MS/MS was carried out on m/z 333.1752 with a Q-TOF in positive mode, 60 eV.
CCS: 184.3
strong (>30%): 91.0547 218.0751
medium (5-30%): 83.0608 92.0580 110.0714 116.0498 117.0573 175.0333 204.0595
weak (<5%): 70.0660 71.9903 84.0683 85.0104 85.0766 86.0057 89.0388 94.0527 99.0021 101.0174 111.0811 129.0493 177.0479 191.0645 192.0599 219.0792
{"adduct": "[M+H]+", "neutral_mass": "332.1671", "precursor_ion": "C17H25N4OS+", "fragments": "218.0751 C11H12N3S+; 204.0595 C10H10N3S+; 175.0333 C9H7N2S+; 91.0547 C7H7+; 83.0608 C4H7N2+", "diagnostic_ions": "91.0547 = benzyl/tropylium", "formula": "C17H24N4OS", "rdbe": "8", "groups": "alcohol, tertiary amine, aniline nitrogen, benzene ring, piperazine", "smiles": "CCC(CO)N1CCN(c2nnc(Cc3ccccc3)s2)CC1"}
